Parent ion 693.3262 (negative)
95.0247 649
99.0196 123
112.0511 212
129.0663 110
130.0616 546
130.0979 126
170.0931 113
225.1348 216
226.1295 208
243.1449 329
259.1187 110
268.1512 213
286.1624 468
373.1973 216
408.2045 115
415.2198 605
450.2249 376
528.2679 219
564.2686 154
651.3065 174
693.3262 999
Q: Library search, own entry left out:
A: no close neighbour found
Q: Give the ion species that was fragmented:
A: [M-H]-
Q: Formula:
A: C33H43FN10O6
Q: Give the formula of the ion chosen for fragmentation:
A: C33H42FN10O6-
Q: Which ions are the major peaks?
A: 286.1624 C10H20N7O3-; 130.0616 C4H8N3O2-; 95.0247 C4H3N2O-
Q: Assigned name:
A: Nemifitide
Q: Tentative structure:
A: NC(=O)C(Cc1c[nH]c2ccccc12)NC(=O)CNC(=O)C(CCCN=C(N)N)NC(=O)C1CC(O)CN1C(=O)C(N)Cc1ccc(F)cc1
Q: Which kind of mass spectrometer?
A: Orbitrap ID-X
Q: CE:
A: merged NCE 20/30/60
